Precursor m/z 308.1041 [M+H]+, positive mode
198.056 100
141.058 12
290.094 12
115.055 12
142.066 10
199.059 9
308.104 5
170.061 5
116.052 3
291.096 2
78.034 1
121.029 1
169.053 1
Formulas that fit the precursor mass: C10H18F4NO3P (+2.5 ppm), C17H13N3O3 (+3.7 ppm), C14H17ClF3NO (+5.7 ppm), C13H19ClFNO4 (-6.0 ppm), C12H13F4N3O2 (+7.9 ppm); 46 CHNOPSFCl formulas within 10 ppm. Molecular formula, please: C17H13N3O3. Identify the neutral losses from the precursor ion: H2O (water) to 290.094. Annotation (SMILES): O=C(Nc1cnccc1O)c1ccc(Oc2cccnc2)cc1. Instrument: Bruker timsTOF Pro 2. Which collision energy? 20/40/60 eV combined. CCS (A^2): 180.1.
